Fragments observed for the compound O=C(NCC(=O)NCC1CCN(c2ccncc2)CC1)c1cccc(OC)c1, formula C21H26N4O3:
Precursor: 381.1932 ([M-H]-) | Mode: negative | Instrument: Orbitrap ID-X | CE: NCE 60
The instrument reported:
(41.9981 m/z, 100) <CNO-> | (93.0454 m/z, 47) <C5H5N2-> | (99.0196 m/z, 32) <C3H3N2O2-> | (131.0374 m/z, 23) | (146.0606 m/z, 25) <C9H8NO-> | (148.0400 m/z, 49) <C8H6NO2->
